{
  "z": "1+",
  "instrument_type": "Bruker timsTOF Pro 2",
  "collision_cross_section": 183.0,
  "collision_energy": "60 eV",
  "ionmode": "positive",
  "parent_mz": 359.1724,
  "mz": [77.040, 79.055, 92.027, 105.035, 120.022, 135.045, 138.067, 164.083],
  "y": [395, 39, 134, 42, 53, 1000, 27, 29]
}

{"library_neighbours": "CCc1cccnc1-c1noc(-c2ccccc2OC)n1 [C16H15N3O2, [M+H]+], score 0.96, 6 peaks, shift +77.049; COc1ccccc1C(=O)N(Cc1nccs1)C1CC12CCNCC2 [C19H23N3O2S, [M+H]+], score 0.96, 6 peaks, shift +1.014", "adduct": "[M+H]+", "formula": "C18H22N4O4", "fragments": "135.045 C8H7O2+; 105.035 C7H5O+; 79.055 C6H7+; 77.040 C6H5+", "smiles": "COc1ccccc1C(=O)N1CCOC(CNc2nccn(C)c2=O)C1"}
